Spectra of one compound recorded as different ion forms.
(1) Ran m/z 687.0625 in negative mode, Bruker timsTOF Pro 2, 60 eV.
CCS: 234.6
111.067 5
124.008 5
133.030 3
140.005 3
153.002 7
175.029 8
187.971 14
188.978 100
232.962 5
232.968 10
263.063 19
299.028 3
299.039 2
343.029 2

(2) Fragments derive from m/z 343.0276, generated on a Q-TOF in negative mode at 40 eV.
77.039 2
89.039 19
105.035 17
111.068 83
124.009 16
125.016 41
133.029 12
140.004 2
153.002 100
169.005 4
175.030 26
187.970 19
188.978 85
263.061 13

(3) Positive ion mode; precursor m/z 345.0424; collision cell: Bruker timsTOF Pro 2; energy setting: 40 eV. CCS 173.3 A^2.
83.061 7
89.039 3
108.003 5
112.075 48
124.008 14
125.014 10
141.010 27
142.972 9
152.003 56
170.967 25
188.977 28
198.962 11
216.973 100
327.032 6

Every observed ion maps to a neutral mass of 344.0349 from 687.0625 as [2M-H]-, 344.0349 from 343.0276 as [M-H]-, 344.0351 from 345.0424 as [M+H]+.
Formula	C12H13ClN4O4S
Fragments	from the [2M-H]- precursor, 232.968 C8H6ClO4S-; 188.978 C7H6ClO2S-; 175.029 C4H7N4O2S-; 133.030 C8H5O2-; 111.067 C4H7N4-
Name	3-chloro-5-[(1,5-dimethyl-1H-1,2,3-triazol-4-yl)sulfamoyl]-2-methylbenzoic acid
Smiles	Cc1c(Cl)cc(S(=O)(=O)Nc2nnn(C)c2C)cc1C(=O)O
